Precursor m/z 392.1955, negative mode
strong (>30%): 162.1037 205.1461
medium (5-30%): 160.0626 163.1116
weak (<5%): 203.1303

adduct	[M-H]-
formula	C19H23N9O
smiles	CC1c2nnc(C3CCCC3)n2CCN1C(=O)Nc1cnn(-c2ncccn2)c1
instrument	Bruker timsTOF Pro 2
collision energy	40 eV
ccs	209.3
